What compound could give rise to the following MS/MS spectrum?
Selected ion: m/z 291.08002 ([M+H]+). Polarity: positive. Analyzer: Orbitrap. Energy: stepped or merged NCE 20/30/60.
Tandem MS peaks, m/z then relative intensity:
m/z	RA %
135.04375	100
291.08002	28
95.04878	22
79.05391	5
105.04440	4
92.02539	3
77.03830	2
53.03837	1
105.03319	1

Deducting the [M+H]+ adduct from the precursor gives 291.08002 - 1.0073 = 290.0727 Da.
Q: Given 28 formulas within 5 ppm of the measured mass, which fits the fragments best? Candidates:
C14H14N2O3S +0.8 ppm, 100%
C11H15FN2O4S -3.1 ppm, 100%
C9H15ClN6OS +3.7 ppm, 100%
C9H9F3N6O2 -4.0 ppm, 100%
C11H12F2N2O5 +4.5 ppm, 100%
Equally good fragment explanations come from C14H14N2O3S and C9H9F3N6O2. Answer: C14H14N2O3S, with +0.8 ppm error and RDBE 9.
With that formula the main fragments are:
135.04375 C8H7O2+, loss of C6H8N2OS; methylenedioxybenzyl or methoxybenzoyl
95.04878 C6H7O+, loss of C8H8N2O2S
92.02539 C6H4O+, loss of C8H11N2O2S
79.05391 C6H7+, loss of C8H8N2O3S
Identified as C1Cc2nc(NC(=O)c3ccccc3OC)sc2CO1 (molecular formula C14H14N2O3S).
Isomers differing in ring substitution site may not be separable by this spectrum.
